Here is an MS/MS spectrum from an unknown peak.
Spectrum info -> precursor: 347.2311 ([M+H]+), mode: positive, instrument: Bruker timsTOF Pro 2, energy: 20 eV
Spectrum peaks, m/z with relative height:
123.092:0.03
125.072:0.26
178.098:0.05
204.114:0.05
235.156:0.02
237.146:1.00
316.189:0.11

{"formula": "C16H26N8O", "smiles": "CCCn1nnnc1CNC1CC(=O)N(C)C1c1c(C)nn(C)c1C"}
